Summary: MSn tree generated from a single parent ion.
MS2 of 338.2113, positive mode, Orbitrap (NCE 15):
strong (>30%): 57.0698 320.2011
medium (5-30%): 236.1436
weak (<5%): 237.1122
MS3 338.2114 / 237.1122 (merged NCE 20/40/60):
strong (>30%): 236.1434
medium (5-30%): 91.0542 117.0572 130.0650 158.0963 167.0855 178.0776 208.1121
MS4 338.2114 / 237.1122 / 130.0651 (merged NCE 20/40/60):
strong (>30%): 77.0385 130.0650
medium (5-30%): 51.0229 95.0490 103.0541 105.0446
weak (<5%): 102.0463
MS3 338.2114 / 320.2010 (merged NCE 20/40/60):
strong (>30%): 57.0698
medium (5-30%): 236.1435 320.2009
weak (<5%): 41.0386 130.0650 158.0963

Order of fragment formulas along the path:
C22H28NO2+, minus H2O gives C22H26NO+
Which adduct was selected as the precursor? [M+H]+. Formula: C22H27NO2. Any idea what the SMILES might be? C1CCN(C(=O)C(C)(C)C)C1C(O)(c1ccccc1)c1ccccc1.
